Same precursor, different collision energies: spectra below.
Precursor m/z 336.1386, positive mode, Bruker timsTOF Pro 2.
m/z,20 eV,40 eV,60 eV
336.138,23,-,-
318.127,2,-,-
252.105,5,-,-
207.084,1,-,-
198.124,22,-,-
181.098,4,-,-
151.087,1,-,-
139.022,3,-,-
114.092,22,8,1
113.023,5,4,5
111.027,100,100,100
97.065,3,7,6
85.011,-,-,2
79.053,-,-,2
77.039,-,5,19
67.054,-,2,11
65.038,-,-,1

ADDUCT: [M+H]+
FRAGMENTS: 198.124 C9H16N3O2+; 114.092 C6H12NO+; 111.027 C6H7S+; 77.039 C6H5+; 67.054 C5H7+
FORMULA: C16H21N3O3S
SMILES: C1COCCC1C(NC(=O)C(C)c1ccsc1)c1nc(C)no1
